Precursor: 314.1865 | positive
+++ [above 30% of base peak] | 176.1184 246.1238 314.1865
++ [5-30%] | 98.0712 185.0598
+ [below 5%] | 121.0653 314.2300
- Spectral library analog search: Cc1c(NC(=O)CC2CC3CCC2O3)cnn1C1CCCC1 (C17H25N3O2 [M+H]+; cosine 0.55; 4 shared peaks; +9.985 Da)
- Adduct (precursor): [M+H]+
- Which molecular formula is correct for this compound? C18H23N3O2
- Give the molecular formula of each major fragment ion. 246.1238 C13H16N3O2+; 176.1184 C10H14N3+; 98.0712 C4H8N3+
- In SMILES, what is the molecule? COc1cccc(CC(=O)Nc2cnn(C3CCCC3)c2C)c1
- Which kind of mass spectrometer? Orbitrap ID-X
- Which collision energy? NCE 20
